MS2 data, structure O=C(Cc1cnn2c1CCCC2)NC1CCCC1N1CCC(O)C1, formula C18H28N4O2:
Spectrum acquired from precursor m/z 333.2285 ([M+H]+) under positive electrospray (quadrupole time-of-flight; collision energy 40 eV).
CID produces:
#                 m/z               RelativeIntensity ion
=======================================================================
1                 246.1607          68                C14H20N3O+
2                 180.1142          50                C9H14N3O+
3                 163.0882          31                C9H11N2O+
4                 162.1029          3                 C9H12N3+
5                 154.1239          5                 C9H16NO+
6                 135.0926          100               C8H11N2+
7                 84.0816           17                C5H10N+
